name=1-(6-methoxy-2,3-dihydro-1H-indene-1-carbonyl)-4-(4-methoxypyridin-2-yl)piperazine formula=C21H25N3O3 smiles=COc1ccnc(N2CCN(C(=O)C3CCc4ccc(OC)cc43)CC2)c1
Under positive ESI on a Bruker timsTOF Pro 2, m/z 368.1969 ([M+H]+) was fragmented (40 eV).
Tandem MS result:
# DOMINANT (>30%)
147.0808 [C10H11O+] 151.0870 [C8H11N2O+]
# INTERMEDIATE (5-30%)
91.0545 [C7H7+] 194.1291 [C10H16N3O+]
# MINOR (<5%)
117.0703 [C9H9+] 119.0856 [C9H11+] 125.0712 [C6H9N2O+] 132.0570 177.1031 [C10H13N2O+] 218.1179 [C13H16NO2+]
